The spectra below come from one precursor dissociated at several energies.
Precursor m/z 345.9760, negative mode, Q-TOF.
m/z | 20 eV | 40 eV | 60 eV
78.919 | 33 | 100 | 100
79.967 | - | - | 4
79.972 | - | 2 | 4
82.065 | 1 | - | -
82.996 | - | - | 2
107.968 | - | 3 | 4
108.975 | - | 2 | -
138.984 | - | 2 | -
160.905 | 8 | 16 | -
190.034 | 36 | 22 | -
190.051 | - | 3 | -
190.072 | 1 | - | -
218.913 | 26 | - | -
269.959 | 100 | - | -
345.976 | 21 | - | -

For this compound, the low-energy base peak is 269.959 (C10H9BrNOS-) and the high-energy base peak is 78.919 (Br-).
Q: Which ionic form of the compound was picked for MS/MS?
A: [M-H]-
Q: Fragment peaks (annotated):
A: 269.959 C10H9BrNOS-; 190.034 C10H8NOS-; 160.905 C4H2BrS-; 78.919 Br-
Q: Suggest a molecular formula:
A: C12H14BrNO4S
Q: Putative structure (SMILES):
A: c1(C(=O)N2CCCC2(COC)C(=O)O)sccc1Br
Q: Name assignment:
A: 1-(3-bromothiophene-2-carbonyl)-2-(methoxymethyl)pyrrolidine-2-carboxylic acid
